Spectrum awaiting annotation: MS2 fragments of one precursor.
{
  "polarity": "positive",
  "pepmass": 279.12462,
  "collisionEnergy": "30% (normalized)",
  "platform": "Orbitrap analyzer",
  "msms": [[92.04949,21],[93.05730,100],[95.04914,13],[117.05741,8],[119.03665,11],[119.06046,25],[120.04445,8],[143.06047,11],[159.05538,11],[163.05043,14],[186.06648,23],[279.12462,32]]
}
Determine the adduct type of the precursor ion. [M+H]+. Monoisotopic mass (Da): 278.1168. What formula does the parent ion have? C16H15N4O+. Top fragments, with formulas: 186.06648 C10H8N3O+, 159.05538 C9H7N2O+, 143.06047 C9H7N2+, 120.04445 C7H6NO+, 119.06046 C7H7N2+, 119.03665 C7H5NO+, 93.05730 C6H7N+, 92.04949 C6H6N+. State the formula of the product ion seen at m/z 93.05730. C6H7N+. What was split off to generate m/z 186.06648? C6H7N. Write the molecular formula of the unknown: C16H14N4O. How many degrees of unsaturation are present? 12. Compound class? Amino acids, peptides, and analogues. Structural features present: lactam; benzene ring. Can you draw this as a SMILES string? CC1=NN(c2ccccc2)C(=O)C1N=Nc1ccccc1.
